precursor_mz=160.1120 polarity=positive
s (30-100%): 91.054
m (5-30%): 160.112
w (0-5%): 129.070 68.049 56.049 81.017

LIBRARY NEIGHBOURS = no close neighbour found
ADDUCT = [M+H]+
FORMULA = C11H13N
FRAGMENTS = 91.054 C7H7+
SMILES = C#CCN(C)Cc1ccccc1
NAME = pargyline
INSTRUMENT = Orbitrap ID-X
COLLISION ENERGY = NCE 20%
